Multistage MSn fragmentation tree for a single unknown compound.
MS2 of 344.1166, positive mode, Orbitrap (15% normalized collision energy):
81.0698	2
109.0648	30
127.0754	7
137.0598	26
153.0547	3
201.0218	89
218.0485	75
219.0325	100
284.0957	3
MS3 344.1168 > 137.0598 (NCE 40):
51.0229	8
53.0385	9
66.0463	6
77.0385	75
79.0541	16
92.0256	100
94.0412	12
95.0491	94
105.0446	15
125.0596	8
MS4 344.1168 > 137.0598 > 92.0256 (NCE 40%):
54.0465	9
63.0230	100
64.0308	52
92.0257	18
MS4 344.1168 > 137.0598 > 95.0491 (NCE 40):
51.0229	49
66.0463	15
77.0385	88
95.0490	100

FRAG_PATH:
C15H22NO6S+ -(C7H13NO4S)-> C8H9O2+ -(C2H5O)-> C6H4O+
C15H22NO6S+ -(C7H13NO4S)-> C8H9O2+ -(C2H2O)-> C6H7O+
1. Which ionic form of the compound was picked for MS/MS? [M+H]+
2. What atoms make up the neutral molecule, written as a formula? C15H21NO6S
3. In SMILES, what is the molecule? COc1ccc(OC)c(S(=O)(=O)NC2(CC(=O)O)CCCC2)c1
